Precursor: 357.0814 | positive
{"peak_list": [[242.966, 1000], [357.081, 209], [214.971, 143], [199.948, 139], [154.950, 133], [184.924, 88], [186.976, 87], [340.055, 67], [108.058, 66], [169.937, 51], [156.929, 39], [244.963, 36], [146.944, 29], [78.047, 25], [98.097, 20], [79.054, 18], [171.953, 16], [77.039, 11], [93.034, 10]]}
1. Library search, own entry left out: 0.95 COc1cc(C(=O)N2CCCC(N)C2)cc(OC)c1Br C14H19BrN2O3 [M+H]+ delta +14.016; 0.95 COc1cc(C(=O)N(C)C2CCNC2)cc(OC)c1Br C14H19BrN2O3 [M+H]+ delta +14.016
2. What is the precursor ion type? [M+H]+
3. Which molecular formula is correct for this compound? C15H21BrN2O3
4. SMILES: COc1cc(C(=O)N2CCC(N)CC2C)cc(OC)c1Br
5. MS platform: Bruker timsTOF Pro 2
6. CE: stepped 20/40/60 eV
7. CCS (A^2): 177.9
